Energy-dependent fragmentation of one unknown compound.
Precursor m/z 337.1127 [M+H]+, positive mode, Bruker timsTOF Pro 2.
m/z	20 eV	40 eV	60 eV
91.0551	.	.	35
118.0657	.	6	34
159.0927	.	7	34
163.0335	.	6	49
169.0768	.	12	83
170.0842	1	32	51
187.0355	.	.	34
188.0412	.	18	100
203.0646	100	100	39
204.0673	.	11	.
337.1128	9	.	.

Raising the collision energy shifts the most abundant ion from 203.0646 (C11H11N2S+) to 188.0412 (C10H8N2S+).
FRAGMENTS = 203.0646 C11H11N2S+, 188.0412 C10H8N2S+, 91.0551 C7H7+
FORMULA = C18H16N4OS
SMILES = Cc1ccccc1Nc1nc(Cn2ccc(C)c(C#N)c2=O)cs1
